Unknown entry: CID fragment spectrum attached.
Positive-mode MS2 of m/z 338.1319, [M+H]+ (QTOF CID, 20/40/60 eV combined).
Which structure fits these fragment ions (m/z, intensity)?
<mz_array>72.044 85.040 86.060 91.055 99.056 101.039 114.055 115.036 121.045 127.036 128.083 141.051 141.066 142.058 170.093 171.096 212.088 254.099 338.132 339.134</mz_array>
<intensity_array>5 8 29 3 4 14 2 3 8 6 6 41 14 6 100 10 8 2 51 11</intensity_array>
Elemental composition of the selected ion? C16H18F2N3O3+
Major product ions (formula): 141.066 C6H9N2O2+; 141.051 C8H7F2+; 101.039 C8H5+; 86.060 C4H8NO+; 85.040 C3H5N2O+
From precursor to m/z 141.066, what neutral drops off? C10H9F2NO
Best-fit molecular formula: C16H17F2N3O3
What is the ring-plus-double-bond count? 9
Key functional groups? amide; benzene ring; morpholine; aryl fluoride
Identify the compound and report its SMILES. Cc1nnc(C2CN(C(=O)CCc3cccc(F)c3F)CCO2)o1
Annotated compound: 3-(2,3-difluorophenyl)-1-[2-(5-methyl-1,3,4-oxadiazol-2-yl)morpholin-4-yl]propan-1-one
